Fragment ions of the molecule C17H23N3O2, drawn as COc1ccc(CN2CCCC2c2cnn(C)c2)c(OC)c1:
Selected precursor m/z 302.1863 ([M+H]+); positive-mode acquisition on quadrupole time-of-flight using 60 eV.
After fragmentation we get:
65.0395 ... 5 [C5H5+]
77.0395 ... 49 [C6H5+]
78.0470 ... 35 [C6H6+]
91.0550 ... 100 [C7H7+]
105.0338 ... 2 [C7H5O+]
106.0420 ... 15
121.0654 ... 98 [C8H9O+]
151.0762 ... 10 [C9H11O2+]
